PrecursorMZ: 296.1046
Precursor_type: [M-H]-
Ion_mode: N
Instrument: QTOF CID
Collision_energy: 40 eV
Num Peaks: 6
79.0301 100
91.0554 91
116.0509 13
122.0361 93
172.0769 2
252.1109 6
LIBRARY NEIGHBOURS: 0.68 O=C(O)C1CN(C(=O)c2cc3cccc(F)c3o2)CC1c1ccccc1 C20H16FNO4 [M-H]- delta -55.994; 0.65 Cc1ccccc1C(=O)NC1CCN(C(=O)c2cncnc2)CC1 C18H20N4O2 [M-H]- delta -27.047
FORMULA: C16H15N3O3
FRAGMENTS: 122.0361 C5H4N3O-; 116.0509 C8H6N-; 91.0554 C7H7-; 79.0301 C4H3N2-
SMILES: O=C(O)c1nccnc1C(=O)NC1CCCc2ccccc21
NAME: 3-[(1,2,3,4-tetrahydronaphthalen-1-yl)carbamoyl]pyrazine-2-carboxylic acid
